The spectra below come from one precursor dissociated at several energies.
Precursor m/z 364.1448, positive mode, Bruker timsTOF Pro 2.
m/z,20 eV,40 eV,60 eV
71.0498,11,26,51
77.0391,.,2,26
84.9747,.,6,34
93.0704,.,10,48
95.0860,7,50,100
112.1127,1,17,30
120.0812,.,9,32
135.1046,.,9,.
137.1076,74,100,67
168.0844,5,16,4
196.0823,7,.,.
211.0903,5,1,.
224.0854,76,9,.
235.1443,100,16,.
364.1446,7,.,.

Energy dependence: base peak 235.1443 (C13H19N2O2+) at low CE -> 95.0860 (C7H11+) at high CE.
Which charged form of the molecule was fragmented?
[M+H]+
Formula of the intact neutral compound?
C16H21N5O3S
Q: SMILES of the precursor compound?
c1(C2CCCO2)nc(C2(NC(=O)c3csnn3)CCCCCC2)no1
